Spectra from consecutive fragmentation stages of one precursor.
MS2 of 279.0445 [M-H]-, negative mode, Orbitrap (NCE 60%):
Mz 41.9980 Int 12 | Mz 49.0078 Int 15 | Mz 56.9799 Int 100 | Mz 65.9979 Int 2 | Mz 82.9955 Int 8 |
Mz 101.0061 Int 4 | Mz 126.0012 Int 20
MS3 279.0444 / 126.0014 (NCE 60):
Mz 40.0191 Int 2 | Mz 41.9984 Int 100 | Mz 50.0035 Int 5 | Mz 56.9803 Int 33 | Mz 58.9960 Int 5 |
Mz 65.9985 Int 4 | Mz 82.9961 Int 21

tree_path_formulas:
C12H11N2O4S-, minus C7H7NO3 gives C5H4NOS-
formula: C12H12N2O4S
name: 5-{[(3,5-dimethyl-1,2-oxazol-4-yl)methyl]carbamoyl}thiophene-2-carboxylic acid
smiles: Cc1noc(C)c1CNC(=O)c1ccc(C(=O)O)s1
